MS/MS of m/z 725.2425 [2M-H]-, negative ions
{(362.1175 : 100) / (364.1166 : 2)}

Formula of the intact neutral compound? C17H21N3O4S
Ion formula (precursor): C34H41N6O8S2-
Which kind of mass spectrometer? Bruker timsTOF Pro 2
Collision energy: 20 eV
Collision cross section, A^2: 267.2
